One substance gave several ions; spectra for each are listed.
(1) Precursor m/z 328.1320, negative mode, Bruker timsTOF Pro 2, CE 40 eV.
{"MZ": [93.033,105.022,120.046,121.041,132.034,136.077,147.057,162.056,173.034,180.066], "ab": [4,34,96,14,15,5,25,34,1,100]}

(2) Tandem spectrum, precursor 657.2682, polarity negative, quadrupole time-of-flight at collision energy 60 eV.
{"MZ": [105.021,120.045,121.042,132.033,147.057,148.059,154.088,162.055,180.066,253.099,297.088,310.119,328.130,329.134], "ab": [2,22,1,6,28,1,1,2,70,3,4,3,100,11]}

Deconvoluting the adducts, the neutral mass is 329.1393 from 328.1320 as [M-H]-, 329.1377 from 657.2682 as [2M-H]-.
- Deduce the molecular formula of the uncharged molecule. C17H19N3O4
- Major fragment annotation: from the [2M-H]- precursor, 328.130 C17H18N3O4-, 297.088 C16H13N2O4-, 180.066 C9H10NO3-, 147.057 C8H7N2O-, 120.045 C7H6NO-
- Compound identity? rac-(1R,5R,6S)-6-[3-(1-methyl-1H-pyrazol-4-yl)furan-2-amido]bicyclo[3.2.0]heptane-3-carboxylic acid
- Deduced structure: Cn1cc(-c2ccoc2C(=O)NC2CC3CC(C(=O)O)CC32)cn1
